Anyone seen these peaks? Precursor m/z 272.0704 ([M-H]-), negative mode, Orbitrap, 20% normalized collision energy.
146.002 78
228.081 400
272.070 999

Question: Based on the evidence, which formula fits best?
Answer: C10H15N3O4S
Question: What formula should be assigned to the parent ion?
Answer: C10H14N3O4S-
Question: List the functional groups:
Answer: carboxylic acid; sulfonamide; pyrrolidine; imidazole
Question: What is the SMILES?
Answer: CCC1(C(=O)O)CCN(S(=O)(=O)c2cnc[nH]2)C1
Question: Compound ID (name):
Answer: 3-ethyl-1-(1H-imidazole-4-sulfonyl)pyrrolidine-3-carboxylic acid
